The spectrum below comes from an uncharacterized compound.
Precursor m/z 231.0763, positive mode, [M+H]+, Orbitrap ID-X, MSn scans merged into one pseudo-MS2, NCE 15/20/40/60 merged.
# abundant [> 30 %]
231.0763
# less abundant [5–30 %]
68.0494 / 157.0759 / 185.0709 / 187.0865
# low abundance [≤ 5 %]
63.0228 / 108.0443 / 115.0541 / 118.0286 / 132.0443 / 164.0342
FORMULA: C12H10N2O3
SMILES: O=C(O)c1ccc2c(=O)n3c(nc2c1)CCC3
